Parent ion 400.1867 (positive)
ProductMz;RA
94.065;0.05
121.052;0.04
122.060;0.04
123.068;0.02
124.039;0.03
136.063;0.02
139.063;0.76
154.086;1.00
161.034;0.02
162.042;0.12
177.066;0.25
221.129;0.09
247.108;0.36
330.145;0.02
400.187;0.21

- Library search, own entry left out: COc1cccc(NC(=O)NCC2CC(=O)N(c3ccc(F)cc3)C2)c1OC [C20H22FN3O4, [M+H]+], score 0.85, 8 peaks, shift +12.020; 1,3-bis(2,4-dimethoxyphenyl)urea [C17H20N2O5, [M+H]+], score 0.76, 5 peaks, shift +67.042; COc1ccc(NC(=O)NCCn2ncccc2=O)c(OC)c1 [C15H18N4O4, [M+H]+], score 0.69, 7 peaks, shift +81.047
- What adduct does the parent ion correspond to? [M+H]+
- Which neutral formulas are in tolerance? C21H25N3O5 (0.0 ppm), C15H26N7O4P (+2.6 ppm), C14H22F5N7O (-2.9 ppm); 43 CHNOPSFCl formulas within 5 ppm
- Formula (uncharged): C21H25N3O5
- Best-matching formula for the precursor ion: C21H26N3O5+
- Annotation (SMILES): COc1cccc(NC(=O)Nc2ccc3c(c2)N(C)C(=O)C(C)(C)CO3)c1OC
- Instrument: Orbitrap ID-X
- Collision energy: merged NCE 15/20/60
